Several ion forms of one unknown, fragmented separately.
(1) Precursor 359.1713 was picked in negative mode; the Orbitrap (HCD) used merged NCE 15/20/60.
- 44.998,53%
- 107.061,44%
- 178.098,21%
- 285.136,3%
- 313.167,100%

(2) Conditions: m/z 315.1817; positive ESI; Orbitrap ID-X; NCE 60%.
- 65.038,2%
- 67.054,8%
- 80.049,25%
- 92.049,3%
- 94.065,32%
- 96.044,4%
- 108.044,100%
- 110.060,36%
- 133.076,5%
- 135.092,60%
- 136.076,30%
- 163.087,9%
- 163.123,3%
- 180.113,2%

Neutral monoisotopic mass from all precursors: 314.1731 from 359.1713 as [M+HCOO]-; 314.1744 from 315.1817 as [M+H]+.
{"formula": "C17H22N4O2", "fragments": "from the [M+H]+ precursor, 136.076 C8H10NO+, 135.092 C8H11N2+, 110.060 C6H8NO+, 108.044 C6H6NO+, 94.065 C6H8N+", "smiles": "n1cccc(CNC(=O)C2CCc3nc(C)[nH]c3C2)c1OCC"}
